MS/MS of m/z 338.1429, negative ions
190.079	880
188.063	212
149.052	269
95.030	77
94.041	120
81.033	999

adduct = [M-H]-
formula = C18H18FN5O
fragments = 190.079 C10H9FN3-; 188.063 C10H7FN3-; 95.030 C6H4F-; 94.041 C4H4N3-
groups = urea, benzene ring, pyridine, pyrazole, aryl fluoride
smiles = c1ccnc(CCNC(=O)Nc2ccnn2Cc2ccc(F)cc2)c1
instrument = Bruker timsTOF Pro 2
collision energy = 40 eV
ccs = 188.4
